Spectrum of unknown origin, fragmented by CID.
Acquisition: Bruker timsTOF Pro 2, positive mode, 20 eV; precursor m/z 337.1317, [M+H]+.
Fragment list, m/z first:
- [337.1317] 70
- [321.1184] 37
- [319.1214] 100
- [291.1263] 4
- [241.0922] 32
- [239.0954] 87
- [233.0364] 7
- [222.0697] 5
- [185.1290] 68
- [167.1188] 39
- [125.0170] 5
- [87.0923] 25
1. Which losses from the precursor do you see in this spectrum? H2O (water) to 319.1214
2. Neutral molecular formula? C17H21ClN2O3
3. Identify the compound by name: 2-(4-chlorophenyl)-1-[4-(1-hydroxycyclobutanecarbonyl)piperazin-1-yl]ethan-1-one
4. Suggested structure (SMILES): O=C(Cc1ccc(Cl)cc1)N1CCN(C(=O)C2(O)CCC2)CC1
